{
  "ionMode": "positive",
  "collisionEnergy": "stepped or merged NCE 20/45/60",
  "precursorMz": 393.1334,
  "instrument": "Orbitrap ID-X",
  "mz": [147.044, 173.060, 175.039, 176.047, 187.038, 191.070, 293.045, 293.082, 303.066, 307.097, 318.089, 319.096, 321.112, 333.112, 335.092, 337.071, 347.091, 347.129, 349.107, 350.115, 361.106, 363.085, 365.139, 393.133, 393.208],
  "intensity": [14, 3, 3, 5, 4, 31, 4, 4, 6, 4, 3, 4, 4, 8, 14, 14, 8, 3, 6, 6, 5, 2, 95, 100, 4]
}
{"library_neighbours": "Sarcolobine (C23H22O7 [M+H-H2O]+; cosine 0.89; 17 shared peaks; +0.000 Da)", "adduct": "[M+H-H2O]+", "neutral_mass": "410.1366", "candidate_formulas": "C23H22O7 (+0.3 ppm), C11H20ClF5N8O (-0.5 ppm), C13H20F2N6O7 (+1.3 ppm), C24H18N4O3 (-2.9 ppm), C21H28Cl2N2S (+4.1 ppm); 97 CHNOPSFCl formulas within 5 ppm", "formula": "C23H22O7", "precursor_ion": "C23H21O6+", "fragments": "365.139 C22H21O5+, 337.071 C19H13O6+, 335.092 C20H15O5+, 191.070 C11H11O3+, 147.044 C9H7O2+"}
